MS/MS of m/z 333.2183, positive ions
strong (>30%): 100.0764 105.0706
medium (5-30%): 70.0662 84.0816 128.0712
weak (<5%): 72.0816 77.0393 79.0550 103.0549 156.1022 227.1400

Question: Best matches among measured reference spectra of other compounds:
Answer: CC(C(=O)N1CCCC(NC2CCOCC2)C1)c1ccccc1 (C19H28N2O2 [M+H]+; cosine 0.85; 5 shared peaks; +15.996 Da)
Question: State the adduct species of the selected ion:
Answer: [M+H]+
Question: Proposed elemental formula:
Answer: C19H28N2O3
Question: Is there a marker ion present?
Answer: 100.0764 = methylene-morpholinium, 84.0816 = tetrahydropyridinium (piperidine type), 77.0393 = phenyl
Question: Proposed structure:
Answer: Cc1ccccc1COC1CCN(C(=O)C2CN(C)CCO2)CC1
Question: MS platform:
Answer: Bruker timsTOF Pro 2
Question: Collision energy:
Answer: 40 eV
Question: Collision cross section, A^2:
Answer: 173.7
